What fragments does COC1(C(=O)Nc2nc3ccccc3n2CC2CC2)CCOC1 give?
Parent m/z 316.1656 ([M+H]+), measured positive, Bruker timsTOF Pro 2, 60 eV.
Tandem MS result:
**dominant** 160.051 [C8H6N3O+]
**intermediate** 172.051 [C9H6N3O+] / 146.072 [C8H8N3+] / 132.056 [C7H6N3+] / 117.045 [C7H5N2+] / 105.045
**minor** 134.072 [C7H8N3+] / 92.050 [C6H6N+]
